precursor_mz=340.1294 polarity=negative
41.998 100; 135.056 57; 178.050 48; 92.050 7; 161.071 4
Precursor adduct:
[M-H]-
Neutral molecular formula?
C18H19N3O4
Which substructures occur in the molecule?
amide, benzene ring, pyridine
Can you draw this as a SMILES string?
O1CCOc2cc(C(=O)NCCNC(=O)c3ccc(C)nc3)ccc21
Compound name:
N-{2-[(2,3-dihydro-1,4-benzodioxin-6-ylcarbonyl)amino]ethyl}-6-methylpyridine-3-carboxamide
Instrument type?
Orbitrap ID-X
Collision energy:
45% (normalized)
